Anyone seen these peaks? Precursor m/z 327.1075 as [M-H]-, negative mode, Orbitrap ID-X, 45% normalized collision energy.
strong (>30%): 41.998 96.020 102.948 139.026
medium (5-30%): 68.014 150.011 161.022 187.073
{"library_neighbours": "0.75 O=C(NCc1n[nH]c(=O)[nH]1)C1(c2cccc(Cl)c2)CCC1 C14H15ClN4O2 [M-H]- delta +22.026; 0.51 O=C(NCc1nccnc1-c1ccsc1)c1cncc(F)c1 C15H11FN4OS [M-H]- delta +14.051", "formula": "C14H15F3N4O2", "precursor_ion": "C14H14F3N4O2-", "fragments": "187.073 C10H10F3-; 139.026 C4H3N4O2-; 96.020 C3H2N3O-; 41.998 CNO-", "smiles": "CC(C)(C(=O)NCc1n[nH]c(=O)[nH]1)c1cccc(C(F)(F)F)c1"}
